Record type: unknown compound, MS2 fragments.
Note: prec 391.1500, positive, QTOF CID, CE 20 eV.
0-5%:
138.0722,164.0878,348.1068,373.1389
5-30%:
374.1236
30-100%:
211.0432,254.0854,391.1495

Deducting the [M+H]+ adduct from the precursor gives 391.1500 - 1.0073 = 390.1427 Da.
Mass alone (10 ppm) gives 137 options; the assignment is C20H23FN2O3S, error +3.5 ppm, RDBE 10.
Observed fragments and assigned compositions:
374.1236 C20H21FNO3S+, loss of ammonia (H3N)
373.1389 C20H22FN2O2S+, loss of water (H2O)
348.1068 C18H19FNO3S+, loss of C2H5N
254.0854 C12H16NO3S+, loss of C8H8FN
211.0432 C10H11O3S+, loss of C10H13FN2
Fragment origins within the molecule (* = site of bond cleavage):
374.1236 *CCN(C(=O)c1cc(S(C)(=O)=O)cc(C)c1C)C(C*)c1cccc(F)c1
254.0854 *CCN(*)C(=O)c1cc(S(C)(=O)=O)cc(C)c1C
211.0432 *C(=O)c1cc(S(C)(=O)=O)cc(C)c1C
Formula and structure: C20H23FN2O3S; Cc1cc(S(C)(=O)=O)cc(C(=O)N2CCNCC2c2cccc(F)c2)c1C
